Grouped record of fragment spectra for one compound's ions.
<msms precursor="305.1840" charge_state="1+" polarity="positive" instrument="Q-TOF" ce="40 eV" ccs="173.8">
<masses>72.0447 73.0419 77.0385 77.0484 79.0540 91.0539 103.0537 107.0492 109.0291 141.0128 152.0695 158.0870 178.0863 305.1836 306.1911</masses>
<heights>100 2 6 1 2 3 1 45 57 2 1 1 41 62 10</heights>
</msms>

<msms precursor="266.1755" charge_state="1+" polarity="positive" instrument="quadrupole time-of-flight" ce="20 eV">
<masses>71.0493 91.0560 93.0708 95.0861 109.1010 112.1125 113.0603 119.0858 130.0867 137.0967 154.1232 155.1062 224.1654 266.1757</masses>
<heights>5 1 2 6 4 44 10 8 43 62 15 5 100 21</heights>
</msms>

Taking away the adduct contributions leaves 282.1948 from 305.1840 as [M+Na]+, 282.1948 from 266.1755 as [M+H-NH3]+.
What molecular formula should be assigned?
C15H26N2O3
Which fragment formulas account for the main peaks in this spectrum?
from the [M+H-NH3]+ precursor, 224.1654 C13H22NO2+, 154.1232 C9H16NO+, 137.0967 C9H13O+, 130.0867 C6H12NO2+, 112.1125 C7H14N+
Inferred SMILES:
NC(=O)CC(NC(=O)CC1CCCO1)C1CCCCC1
Identify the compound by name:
3-cyclohexyl-3-[2-(oxolan-2-yl)acetamido]propanamide
